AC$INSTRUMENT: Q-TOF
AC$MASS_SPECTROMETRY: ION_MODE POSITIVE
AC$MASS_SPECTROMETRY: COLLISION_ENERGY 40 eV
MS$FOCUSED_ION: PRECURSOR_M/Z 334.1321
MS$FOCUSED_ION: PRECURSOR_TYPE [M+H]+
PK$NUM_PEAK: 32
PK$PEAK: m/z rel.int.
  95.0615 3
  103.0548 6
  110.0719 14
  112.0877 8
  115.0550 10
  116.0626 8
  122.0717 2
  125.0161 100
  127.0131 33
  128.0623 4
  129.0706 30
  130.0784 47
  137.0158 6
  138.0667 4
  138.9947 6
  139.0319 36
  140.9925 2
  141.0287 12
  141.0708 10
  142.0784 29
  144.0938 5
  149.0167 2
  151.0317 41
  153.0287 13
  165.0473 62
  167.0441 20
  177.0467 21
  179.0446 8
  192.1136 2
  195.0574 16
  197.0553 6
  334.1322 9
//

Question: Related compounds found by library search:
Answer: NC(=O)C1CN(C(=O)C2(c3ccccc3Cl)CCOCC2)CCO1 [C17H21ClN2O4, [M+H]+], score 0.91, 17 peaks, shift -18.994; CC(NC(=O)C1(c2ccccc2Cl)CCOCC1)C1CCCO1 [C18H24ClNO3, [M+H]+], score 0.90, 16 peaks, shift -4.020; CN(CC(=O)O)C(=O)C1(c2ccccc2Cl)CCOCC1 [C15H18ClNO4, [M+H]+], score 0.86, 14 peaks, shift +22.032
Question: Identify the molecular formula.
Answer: C17H20ClN3O2
Question: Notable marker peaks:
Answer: 125.0161 = chlorobenzyl
Question: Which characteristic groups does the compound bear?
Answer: amide; benzene ring; pyrazole; aryl chloride
Question: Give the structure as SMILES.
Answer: CCn1cc(NC(=O)C2(c3ccccc3Cl)CCOCC2)cn1
Question: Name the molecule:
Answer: 4-(2-chlorophenyl)-N-(1-ethyl-1H-pyrazol-4-yl)oxane-4-carboxamide
